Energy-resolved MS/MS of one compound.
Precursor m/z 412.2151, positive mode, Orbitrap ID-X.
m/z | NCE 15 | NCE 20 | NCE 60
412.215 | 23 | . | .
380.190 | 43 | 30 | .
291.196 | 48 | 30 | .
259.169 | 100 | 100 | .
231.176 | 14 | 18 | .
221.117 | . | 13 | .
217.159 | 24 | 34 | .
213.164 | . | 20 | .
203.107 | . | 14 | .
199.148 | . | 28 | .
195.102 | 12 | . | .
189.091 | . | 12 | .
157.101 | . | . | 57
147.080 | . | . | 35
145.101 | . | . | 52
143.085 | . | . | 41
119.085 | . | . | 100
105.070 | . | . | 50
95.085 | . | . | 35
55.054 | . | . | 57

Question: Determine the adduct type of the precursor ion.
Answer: [M+H-H2O]+
Question: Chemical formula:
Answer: C21H35NO6S
Question: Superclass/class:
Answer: Macrolides and analogues
Question: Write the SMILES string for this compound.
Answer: COC1C=CC(C)(O)C(SCC(N)C(=O)O)CC(=O)OC(C)C(C)CCC=C1C
